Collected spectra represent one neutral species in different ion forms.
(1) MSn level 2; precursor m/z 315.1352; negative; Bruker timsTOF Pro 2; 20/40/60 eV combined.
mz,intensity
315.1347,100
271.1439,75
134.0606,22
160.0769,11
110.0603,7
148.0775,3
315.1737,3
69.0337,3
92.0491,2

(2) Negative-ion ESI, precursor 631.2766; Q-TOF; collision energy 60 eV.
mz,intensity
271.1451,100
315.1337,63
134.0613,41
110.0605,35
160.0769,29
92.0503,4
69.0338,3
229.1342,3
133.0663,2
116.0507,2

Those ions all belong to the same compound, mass 316.1425 from 315.1352 as [M-H]-, 316.1419 from 631.2766 as [2M-H]-.
Question: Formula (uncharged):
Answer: C17H20N2O4
Question: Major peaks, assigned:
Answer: from the [2M-H]- precursor, 315.1337 C17H19N2O4-, 271.1451 C16H19N2O2-, 160.0769 C10H10NO-, 134.0613 C8H8NO-, 110.0605 C6H8NO-
Question: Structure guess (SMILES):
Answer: Cc1cc(C(=O)O)cc(C(=O)NC(C)Cc2c(C)noc2C)c1
Question: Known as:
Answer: 3-{[1-(3,5-dimethyl-1,2-oxazol-4-yl)propan-2-yl]carbamoyl}-5-methylbenzoic acid
